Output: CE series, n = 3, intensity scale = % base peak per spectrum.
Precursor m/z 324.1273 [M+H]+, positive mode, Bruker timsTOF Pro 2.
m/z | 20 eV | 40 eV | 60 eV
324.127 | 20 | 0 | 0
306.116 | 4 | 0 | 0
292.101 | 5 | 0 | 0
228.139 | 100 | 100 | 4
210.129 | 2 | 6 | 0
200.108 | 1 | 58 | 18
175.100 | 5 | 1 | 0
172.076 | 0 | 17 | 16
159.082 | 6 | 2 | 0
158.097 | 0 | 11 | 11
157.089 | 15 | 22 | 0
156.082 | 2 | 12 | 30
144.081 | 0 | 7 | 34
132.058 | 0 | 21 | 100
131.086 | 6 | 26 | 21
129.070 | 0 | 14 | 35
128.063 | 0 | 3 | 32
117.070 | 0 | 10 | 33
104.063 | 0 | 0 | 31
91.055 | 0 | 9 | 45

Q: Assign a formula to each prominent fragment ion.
172.076 C11H10NO+, 158.097 C11H12N+, 157.089 C11H11N+, 156.082 C11H10N+, 144.081 C10H10N+, 132.058 C9H8O+, 131.086 C10H11+, 129.070 C10H9+
Suggest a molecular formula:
C16H21NO4S
Which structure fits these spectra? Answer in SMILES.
O=S(=O)(N1CCC2(C1)OCc1ccccc12)C1(COC)CC1
